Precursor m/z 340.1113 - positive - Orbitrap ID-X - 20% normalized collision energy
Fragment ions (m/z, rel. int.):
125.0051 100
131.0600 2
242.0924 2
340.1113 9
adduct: [M+H]+
formula: C18H17N3O2S
smiles: Cc1ccsc1C(=O)N1CCC(c2nc(-c3ccccc3)no2)C1
name: 5-[1-(3-METHYLTHIOPHENE-2-CARBONYL)PYRROLIDIN-3-YL]-3-PHENYL-1,2,4-OXADIAZOLE
